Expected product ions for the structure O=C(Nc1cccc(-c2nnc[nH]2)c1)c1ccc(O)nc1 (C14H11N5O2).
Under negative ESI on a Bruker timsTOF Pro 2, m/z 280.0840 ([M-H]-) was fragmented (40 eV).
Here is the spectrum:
94.030 100 C5H4NO-
142.048 2
157.039 2
159.067 61 C8H7N4-
185.048 100 C9H5N4O-
211.053 2 C12H7N2O2-
CCS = 171.1
